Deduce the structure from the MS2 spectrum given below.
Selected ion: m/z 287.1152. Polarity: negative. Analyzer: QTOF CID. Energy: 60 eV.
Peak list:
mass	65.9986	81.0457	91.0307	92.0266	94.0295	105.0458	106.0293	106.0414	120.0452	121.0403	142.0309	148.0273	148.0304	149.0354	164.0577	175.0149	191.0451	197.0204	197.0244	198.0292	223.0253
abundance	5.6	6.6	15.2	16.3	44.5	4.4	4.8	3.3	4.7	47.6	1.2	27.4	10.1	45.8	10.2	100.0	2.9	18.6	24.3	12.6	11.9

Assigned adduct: [M-H]-. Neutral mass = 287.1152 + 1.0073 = 288.1225 Da.
Of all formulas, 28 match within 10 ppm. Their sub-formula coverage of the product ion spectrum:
C14H16N4O3 +0.8 ppm, 97%
C9H17ClN8O +3.8 ppm, 90%
C8H17N8O2P +4.4 ppm, 93%
Given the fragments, C14H16N4O3 is the most plausible formula (+0.8 ppm; RDBE 9).
Major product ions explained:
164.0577 C8H8N2O2-, loss of C6H7N2O
120.0452 C7H6NO-, loss of C7H9N3O2
105.0458 C6H5N2-, loss of C8H10N2O3
94.0295 C5H4NO-, loss of C9H11N3O2
92.0266 C4H2N3-, loss of C10H13NO3
91.0307 C5H3N2-, loss of C9H12N2O3
81.0457 C4H5N2-, loss of C10H10N2O3
Substructures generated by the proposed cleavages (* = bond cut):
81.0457 *c1cnn(C)c1
The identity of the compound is COc1ccc(NC(C)=O)cc1NC(=O)c1cnn(C)c1, formula C14H16N4O3.
